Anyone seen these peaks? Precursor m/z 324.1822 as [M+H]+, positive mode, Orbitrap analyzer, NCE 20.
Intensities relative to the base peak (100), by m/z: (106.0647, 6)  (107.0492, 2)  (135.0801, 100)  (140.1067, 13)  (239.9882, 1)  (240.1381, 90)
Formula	C18H21N5O
Smiles	CCOc1ccc(CNc2ccc(CNc3ncn[nH]3)cc2)cc1
